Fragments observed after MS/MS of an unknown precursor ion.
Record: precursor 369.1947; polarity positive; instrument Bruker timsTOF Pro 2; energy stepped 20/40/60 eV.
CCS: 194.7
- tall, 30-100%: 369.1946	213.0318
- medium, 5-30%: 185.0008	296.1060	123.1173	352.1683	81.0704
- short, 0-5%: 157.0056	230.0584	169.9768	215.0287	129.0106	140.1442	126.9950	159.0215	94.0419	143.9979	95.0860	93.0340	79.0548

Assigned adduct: [M+H]+. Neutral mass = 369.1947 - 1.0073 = 368.1874 Da.
For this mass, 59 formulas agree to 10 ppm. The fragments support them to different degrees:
C14H26F2N4O5 +0.8 ppm, 98%
C19H29ClN2O3 +2.0 ppm, 99%
C17H28N4O3S -2.1 ppm, 99%
C18H29N2O4P +2.5 ppm, 99%
C15H27F3N4OS +4.5 ppm, 99%
NOTE: C19H29ClN2O3 and C17H28N4O3S tie on coverage -> reporting C19H29ClN2O3 (+2.0 ppm, RDBE 6)
Taking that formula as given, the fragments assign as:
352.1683 C19H27ClNO3+, loss of ammonia (H3N)
296.1060 C15H19ClNO3+, loss of C4H11N
213.0318 C10H10ClO3+, loss of C9H20N2
185.0008 C8H6ClO3+, loss of C11H24N2
123.1173 C9H15+, loss of C10H15ClN2O3
Observed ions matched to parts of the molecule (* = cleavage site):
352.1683 *C(C)(C)CC(CC(*)(C)C)NC(=O)c1cc(Cl)c(OCC)c(OC)c1
213.0318 *C(=O)c1cc(Cl)c(OCC)c(OC)c1
185.0008 *Oc1c(Cl)cc(C(*)=O)cc1OC
Record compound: 3-chloro-4-ethoxy-5-methoxy-N-(2,2,6,6-tetramethylpiperidin-4-yl)benzamide [C19H29ClN2O3] CCOc1c(Cl)cc(C(=O)NC2CC(C)(C)NC(C)(C)C2)cc1OC
